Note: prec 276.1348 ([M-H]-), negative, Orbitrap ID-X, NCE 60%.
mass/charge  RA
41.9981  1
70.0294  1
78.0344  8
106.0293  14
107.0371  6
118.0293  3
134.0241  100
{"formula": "C14H19N3O3", "smiles": "NCCOc1ccc(NC(=O)C2CCC(=O)NC2)cc1"}
